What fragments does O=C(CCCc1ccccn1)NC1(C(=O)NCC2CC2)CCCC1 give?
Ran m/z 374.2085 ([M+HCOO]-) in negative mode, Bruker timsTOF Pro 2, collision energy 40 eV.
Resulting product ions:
strong (>30%): 181.135 [C10H17N2O-]
medium (5-30%): 223.145 [C12H19N2O2-] 235.145 [C13H19N2O2-]
weak (<5%): 92.049 [C6H6N-] 276.090 303.100 328.203 [C19H26N3O2-] 329.078
Collision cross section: 191.0
